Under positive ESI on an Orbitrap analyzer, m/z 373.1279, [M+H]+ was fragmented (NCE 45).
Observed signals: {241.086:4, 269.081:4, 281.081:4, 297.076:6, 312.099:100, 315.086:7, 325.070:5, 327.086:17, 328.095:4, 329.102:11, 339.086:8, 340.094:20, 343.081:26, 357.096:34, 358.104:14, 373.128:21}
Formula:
C20H20O7
Common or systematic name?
Quercetin pentamethyl ether
Structure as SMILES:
COc1cc(OC)c2c(=O)c(OC)c(-c3ccc(OC)c(OC)c3)oc2c1
